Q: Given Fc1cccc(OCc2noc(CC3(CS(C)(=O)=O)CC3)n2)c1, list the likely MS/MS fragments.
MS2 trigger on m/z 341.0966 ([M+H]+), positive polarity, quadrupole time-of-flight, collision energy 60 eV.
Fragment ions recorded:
95.029 = 100 = C6H4F+ | 122.040 = 59 | 150.035 = 59 | 138.035 = 32 | 98.040 = 27 | 83.030 = 21 = C5H4F+ | 119.061 = 17 | 102.034 = 16 | 140.051 = 16 | 75.023 = 15 = C6H3+ | 97.045 = 14 = C6H6F+ | 77.039 = 14 = C6H5+ | 112.056 = 14 | 126.035 = 13 | 111.024 = 12 = C6H4FO+ | 81.001 = 11 = CH5O2S+ | 137.051 = 10 | 67.055 = 9 = C5H7+ | 96.081 = 9 | 81.057 = 8
